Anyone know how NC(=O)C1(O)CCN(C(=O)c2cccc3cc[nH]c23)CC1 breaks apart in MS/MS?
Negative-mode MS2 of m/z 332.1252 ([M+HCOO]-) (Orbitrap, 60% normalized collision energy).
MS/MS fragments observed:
strong (>30%): 159.056
medium (5-30%): 41.998 44.998 116.050 141.045
